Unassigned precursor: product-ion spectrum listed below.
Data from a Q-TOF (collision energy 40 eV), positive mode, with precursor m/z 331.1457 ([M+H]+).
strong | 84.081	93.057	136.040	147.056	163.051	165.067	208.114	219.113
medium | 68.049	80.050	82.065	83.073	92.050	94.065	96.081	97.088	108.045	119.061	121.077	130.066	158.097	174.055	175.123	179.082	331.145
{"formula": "C18H19FN2O3", "smiles": "O=C(O)c1cccnc1CN1CCC(Oc2ccc(F)cc2)CC1"}
